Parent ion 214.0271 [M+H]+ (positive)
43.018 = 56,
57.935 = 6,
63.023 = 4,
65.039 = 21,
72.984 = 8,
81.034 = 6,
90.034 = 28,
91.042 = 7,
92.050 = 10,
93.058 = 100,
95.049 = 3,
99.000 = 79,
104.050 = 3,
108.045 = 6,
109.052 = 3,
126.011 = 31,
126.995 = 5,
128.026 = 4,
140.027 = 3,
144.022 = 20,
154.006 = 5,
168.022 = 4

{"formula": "C9H8ClNO3", "rdbe": "6", "smiles": "CC(=O)Nc1ccc(Cl)c(C(=O)O)c1", "name": "5-acetamido-2-chlorobenzoic acid", "instrument": "Orbitrap ID-X", "collision_energy": "NCE 60"}
